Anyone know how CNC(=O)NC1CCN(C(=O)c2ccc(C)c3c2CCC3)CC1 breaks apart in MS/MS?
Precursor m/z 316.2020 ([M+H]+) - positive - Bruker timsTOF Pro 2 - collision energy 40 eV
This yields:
Mass	int
159.082	100
131.086	39
129.071	5
116.063	6
115.055	3
91.055	9
CCS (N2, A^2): 179.2
